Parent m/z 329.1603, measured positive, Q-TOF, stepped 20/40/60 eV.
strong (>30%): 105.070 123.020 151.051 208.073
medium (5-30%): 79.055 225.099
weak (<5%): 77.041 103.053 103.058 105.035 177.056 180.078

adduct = [M+H]+
formula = C17H20N4O3
smiles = CC(c1ccccc1)N(CC(N)=O)C(=O)c1cnn2c1OCCC2
